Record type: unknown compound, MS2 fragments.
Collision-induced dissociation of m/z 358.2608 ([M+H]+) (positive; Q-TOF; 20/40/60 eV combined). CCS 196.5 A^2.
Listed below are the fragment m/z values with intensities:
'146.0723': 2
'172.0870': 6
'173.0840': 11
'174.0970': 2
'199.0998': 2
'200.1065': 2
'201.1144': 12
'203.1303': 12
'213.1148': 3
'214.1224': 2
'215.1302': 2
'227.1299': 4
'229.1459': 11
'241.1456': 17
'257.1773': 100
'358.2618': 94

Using [M+H]+, the arithmetic 358.2608 - 1.0073 gives 357.2535 Da for M.
Filtering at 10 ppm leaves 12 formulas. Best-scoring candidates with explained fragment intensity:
C17H32FN5O2 -1.3 ppm, 95%
C20H31N5O +1.9 ppm, 99%
C18H36N3O2P -2.8 ppm, 94%
C19H36ClN3O -3.3 ppm, 94%
C19H35NO5 +5.6 ppm, 11%
Formula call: C20H31N5O | +1.9 ppm | RDBE 8
Main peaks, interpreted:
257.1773 C15H21N4+, loss of C5H11NO
241.1456 C14H17N4+, loss of C6H15NO
229.1459 C13H17N4+, loss of C7H15NO
227.1299 C13H15N4+, loss of C7H17NO
203.1303 C11H15N4+, loss of C9H17NO
201.1144 C11H13N4+, loss of C9H19NO
173.0840 C9H9N4+, loss of C11H23NO
172.0870 C10H10N3+, loss of C10H22N2O
Annotation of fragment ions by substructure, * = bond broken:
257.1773 *C1CCCN(c2nccn3nc(C(C)(C)C)cc23)C1
172.0870 *c1nccn2nc(C(C)(C)C)cc12
Match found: C20H31N5O / CC(C)(C)c1cc2c(N3CCCC(NC4CCOCC4)C3)nccn2n1
